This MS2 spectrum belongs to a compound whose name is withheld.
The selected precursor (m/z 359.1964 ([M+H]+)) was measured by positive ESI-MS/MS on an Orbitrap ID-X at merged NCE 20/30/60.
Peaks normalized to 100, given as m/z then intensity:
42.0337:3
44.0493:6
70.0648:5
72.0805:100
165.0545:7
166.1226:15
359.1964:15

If [M+H]+ is correct, the neutral compound is 359.1964 - 1.0073 = 358.1891 Da.
The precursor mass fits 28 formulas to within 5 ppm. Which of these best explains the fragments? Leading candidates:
C20H26N2O4 -0.4 ppm, 100%
C15H27ClN6O2 +2.0 ppm, 100%
C13H26N8O2S -2.3 ppm, 100%
Parsimony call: C20H26N2O4 (-0.4 ppm, RDBE 9) beats C15H27ClN6O2, which covers the fragments equally but needs more heteroatom kinds.
Fragment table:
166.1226 C10H16NO+, loss of C10H11NO3
165.0545 C9H9O3+, loss of C11H18N2O
72.0805 C4H10N+, loss of C16H17NO4
70.0648 C4H8N+, loss of C16H19NO4
44.0493 C2H6N+, loss of C18H21NO4
Structural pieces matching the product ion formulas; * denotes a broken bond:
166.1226 *c1ccc(OCCN(C)C)cc1
165.0545 *C(=O)c1ccc(OC)c(OC)c1
72.0805 *CCN(C)C
70.0648 *CCN(C)C
Identified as Itopride (C20H26N2O4); SMILES: COc1ccc(C(=O)NCc2ccc(OCCN(C)C)cc2)cc1OC
